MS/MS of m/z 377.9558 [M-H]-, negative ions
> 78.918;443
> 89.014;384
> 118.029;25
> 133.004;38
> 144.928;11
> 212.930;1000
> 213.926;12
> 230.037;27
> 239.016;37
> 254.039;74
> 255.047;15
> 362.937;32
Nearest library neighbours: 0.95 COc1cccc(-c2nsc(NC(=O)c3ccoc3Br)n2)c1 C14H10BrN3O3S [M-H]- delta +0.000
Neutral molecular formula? C14H10BrN3O3S
Which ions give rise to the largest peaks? 254.039 C13H8N3OS-; 78.918 Br-
m/z 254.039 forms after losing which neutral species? CHBrO2
Which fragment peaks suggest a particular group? 78.918 = bromide
SMILES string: COc1ccc(-c2nsc(NC(=O)c3ccoc3Br)n2)cc1
Which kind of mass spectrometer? Bruker timsTOF Pro 2
CE: 40 eV
Collision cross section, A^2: 179.9
